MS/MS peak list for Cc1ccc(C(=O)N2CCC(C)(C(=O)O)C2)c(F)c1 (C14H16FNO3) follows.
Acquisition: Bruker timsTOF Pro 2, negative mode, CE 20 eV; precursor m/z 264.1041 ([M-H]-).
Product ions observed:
89.040 (4, C7H5-), 109.046 (78, C7H6F-), 220.114 (53, C13H15FNO-), 264.104 (100, C14H15FNO3-)
CCS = 166.6
